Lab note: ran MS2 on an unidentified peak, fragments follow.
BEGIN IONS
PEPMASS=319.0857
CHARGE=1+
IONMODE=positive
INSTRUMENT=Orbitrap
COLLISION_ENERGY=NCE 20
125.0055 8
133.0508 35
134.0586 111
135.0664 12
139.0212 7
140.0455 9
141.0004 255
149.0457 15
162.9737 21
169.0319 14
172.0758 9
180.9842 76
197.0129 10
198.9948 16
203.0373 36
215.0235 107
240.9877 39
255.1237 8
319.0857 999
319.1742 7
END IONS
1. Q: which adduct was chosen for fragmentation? [M+H]+
2. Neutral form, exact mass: 318.0787
3. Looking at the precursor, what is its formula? C14H15N4O3S+
4. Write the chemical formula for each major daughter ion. 141.0004 C6H5O2S+, 134.0586 C6H6N4+, 133.0508 C6H5N4+
5. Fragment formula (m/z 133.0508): C6H5N4+
6. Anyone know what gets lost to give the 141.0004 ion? C8H10N4O
7. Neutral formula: C14H14N4O3S
8. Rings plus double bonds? 10
9. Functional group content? aniline nitrogen, sulfonamide, benzene ring, pyrazole, pyrimidine
10. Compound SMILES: CCOc1ccccc1S(=O)(=O)Nc1cnc2ccnn2c1
